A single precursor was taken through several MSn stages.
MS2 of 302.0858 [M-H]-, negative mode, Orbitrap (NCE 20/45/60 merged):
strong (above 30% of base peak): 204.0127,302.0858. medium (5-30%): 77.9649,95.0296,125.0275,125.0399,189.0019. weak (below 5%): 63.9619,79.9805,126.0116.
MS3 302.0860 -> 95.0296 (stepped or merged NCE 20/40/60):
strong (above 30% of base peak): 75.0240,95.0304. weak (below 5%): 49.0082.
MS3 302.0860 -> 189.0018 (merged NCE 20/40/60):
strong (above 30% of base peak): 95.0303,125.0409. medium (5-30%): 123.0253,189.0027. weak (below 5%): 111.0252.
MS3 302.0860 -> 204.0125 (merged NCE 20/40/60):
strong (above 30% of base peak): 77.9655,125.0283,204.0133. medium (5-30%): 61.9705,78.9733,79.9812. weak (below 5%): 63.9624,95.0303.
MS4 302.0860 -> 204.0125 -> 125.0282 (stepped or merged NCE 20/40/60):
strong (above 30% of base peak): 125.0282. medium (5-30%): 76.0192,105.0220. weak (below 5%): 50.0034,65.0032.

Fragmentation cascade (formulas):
C13H17FNO4S- -(C7H13NO4S)-> C6H4F-
C13H17FNO4S- -(C3H11FO2)-> C10H6NO2S-
{"formula": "C13H18FNO4S", "smiles": "N(CC1(O)CCCC1)S(=O)(=O)c1cc(F)ccc1OC"}
